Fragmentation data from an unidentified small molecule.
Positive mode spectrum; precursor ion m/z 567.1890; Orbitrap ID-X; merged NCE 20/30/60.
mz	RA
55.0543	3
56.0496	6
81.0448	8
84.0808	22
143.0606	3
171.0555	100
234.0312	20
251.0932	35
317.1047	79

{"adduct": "[M+H]+", "neutral_mass": "566.1824", "precursor_ion": "C27H26F3N8OS+", "fragments": "317.1047 C13H16F3N4S+; 251.0932 C14H11N4O+; 234.0312 C8H7F3N3S+; 171.0555 C10H7N2O+; 84.0808 C5H10N+", "formula": "C27H25F3N8OS", "rdbe": "18", "smiles": "N#Cc1cc2cc(CN3CCC(Nc4ncnc5sc(CC(F)(F)F)cc45)CC3)c(O)cc2n1Cc1cn[nH]c1"}
